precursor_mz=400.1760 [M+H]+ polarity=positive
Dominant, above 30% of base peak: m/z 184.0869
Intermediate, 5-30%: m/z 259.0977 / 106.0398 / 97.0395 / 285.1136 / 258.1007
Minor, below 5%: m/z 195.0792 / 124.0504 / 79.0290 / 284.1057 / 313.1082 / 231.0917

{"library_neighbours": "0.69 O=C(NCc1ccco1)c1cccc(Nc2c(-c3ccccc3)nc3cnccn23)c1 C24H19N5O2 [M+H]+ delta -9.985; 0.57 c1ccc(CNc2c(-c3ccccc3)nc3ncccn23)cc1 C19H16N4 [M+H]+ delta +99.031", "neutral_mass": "399.1695", "formula": "C23H21N5O2", "fragments": "313.1082 C19H13N4O+; 285.1136 C18H13N4+; 195.0792 C12H9N3+", "neutral_losses": "C4H9NO (morpholine) to 313.1082", "rdbe": "16", "groups": "amide; aniline nitrogen; benzene ring; morpholine; imidazole", "name": "N-[3-(MORPHOLINE-4-CARBONYL)PHENYL]-2-PHENYLIMIDAZO[1,2-A]PYRAZIN-3-AMINE", "smiles": "c1(C(=O)N2CCOCC2)cccc(Nc2c(-c3ccccc3)nc3cnccn23)c1", "instrument": "Orbitrap ID-X", "collision_energy": "60% (normalized)"}
